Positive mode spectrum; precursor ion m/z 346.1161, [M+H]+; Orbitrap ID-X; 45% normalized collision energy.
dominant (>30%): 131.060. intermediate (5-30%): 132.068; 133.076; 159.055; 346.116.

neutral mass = 345.1089
precursor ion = C18H15F3N3O+
fragments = 159.055 C9H7N2O+, 133.076 C8H9N2+, 132.068 C8H8N2+, 131.060 C8H7N2+
formula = C18H14F3N3O
rdbe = 12
groups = amide; benzene ring; pyridine; trifluoromethyl
smiles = O=C(Cc1c[nH]c2ncccc12)N1CCc2c1cccc2C(F)(F)F
